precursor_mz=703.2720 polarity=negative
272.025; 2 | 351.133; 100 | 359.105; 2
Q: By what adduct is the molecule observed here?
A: [2M-H]-
Q: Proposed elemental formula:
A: C18H19F3N2O2
Q: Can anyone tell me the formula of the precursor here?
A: C36H37F6N4O4-
Q: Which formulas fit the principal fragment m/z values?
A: 351.133 C18H18F3N2O2-
Q: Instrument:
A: Bruker timsTOF Pro 2
Q: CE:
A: 20/40/60 eV combined
Q: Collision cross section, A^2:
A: 255.6
